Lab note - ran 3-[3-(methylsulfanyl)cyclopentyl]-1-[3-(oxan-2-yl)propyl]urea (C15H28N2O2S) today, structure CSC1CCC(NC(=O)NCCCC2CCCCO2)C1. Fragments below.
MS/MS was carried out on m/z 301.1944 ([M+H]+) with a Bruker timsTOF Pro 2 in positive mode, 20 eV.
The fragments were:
109.1018 6
115.0580 12
127.1123 40
132.0844 100
144.1386 49
152.1074 9
170.1179 80
301.1946 46
